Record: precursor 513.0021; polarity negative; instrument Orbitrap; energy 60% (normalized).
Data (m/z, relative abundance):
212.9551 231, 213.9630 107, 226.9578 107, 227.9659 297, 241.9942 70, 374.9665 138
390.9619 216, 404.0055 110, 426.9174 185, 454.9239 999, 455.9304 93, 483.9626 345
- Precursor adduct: [M-H]-
- Monoisotopic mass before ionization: 514.0109
- Top-ranked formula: C18H18N4O6S4
- Rings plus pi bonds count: 12
- Based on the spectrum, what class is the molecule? Organoheterocyclic compounds / Benzothiazoles
- Candidate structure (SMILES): N(N=c1sc2cc(S(=O)(=O)O)ccc2n1CC)=c1sc2cc(S(=O)(=O)O)ccc2n1CC
- Chemical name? ABTS
